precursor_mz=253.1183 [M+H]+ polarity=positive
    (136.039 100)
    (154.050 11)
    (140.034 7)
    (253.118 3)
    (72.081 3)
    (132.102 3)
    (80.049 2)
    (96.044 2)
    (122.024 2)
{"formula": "C12H16N2O4", "fragments": "136.039 C7H6NO2+", "smiles": "CCCN(CC(=O)O)C(=O)c1cccnc1OC", "instrument": "Orbitrap ID-X", "collision_energy": "NCE 30%"}
